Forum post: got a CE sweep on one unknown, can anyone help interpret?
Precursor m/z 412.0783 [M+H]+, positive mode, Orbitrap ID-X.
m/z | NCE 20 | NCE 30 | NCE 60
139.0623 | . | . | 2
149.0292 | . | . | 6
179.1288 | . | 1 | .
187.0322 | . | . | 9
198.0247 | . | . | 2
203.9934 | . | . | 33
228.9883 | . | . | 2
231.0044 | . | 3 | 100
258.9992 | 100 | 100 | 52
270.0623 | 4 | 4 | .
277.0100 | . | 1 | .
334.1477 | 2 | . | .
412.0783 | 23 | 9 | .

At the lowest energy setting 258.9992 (C12H7N2OS2+) is the base peak; at the highest, 231.0044 (C11H7N2S2+) is.
Peak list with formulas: 258.9992 C12H7N2OS2+, 231.0044 C11H7N2S2+
Identify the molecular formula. C20H17N3O3S2
Assigned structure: COc1ccc(OC)c(NC(=O)c2sc3nc(-c4cccs4)ccc3c2N)c1
